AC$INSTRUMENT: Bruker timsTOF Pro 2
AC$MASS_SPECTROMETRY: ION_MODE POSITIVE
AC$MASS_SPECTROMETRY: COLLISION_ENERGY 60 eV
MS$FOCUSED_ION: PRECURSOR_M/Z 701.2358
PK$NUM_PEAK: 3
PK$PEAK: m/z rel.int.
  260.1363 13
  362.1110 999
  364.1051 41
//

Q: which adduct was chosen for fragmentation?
[2M+Na]+
Composition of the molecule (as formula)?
C13H20F3N3O2S
Suggested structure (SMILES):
FC(F)(F)c1cc(C2CCCN(CCCS(C)(=O)=O)C2)n[nH]1
